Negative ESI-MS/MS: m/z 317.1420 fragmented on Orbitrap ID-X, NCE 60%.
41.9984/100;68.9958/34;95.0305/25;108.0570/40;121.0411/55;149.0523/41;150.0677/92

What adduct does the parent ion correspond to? [M-H]-
Anyone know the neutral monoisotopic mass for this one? 318.1492
Which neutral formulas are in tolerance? C16H19FN4O2 (+0.2 ppm), C9H19FN10S (-1.9 ppm), C13H20F2N4O3 (-3.4 ppm); 18 CHNOPSFCl formulas within 5 ppm
Based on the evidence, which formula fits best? C16H19FN4O2
Elemental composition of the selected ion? C16H18FN4O2-
Major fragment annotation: 150.0677 C7H8N3O-, 95.0305 C6H4F-, 41.9984 CNO-
Name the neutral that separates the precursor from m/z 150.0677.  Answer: C9H10FNO
Which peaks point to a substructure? 41.9984 = cyanate
Which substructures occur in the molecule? alcohol; urea; benzene ring; pyrazole; aryl fluoride
What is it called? 3-[1-(2-fluorophenyl)-1H-pyrazol-4-yl]-1-[(1r,4r)-4-hydroxycyclohexyl]urea
Can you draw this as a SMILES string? O=C(Nc1cnn(-c2ccccc2F)c1)NC1CCC(O)CC1
